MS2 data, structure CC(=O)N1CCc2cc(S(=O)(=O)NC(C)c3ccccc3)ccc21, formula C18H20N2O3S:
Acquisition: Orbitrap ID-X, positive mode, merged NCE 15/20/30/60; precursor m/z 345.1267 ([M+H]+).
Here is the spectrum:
s over 30%: m/z 118.0648 [C8H8N+]	119.0726 [C8H9N+]	176.0944
m 5 to 30%: m/z 105.0697 [C8H9+]	120.0802 [C8H10N+]	161.0838 [C10H11NO+]	162.0914 [C10H12NO+]	224.0379 [C10H10NO3S+]	241.0644 [C10H13N2O3S+]	345.1264 [C18H21N2O3S+]
w up to 5%: m/z 87.0257	91.0537 [C7H7+]	134.0598 [C8H8NO+]	160.0757 [C10H10NO+]
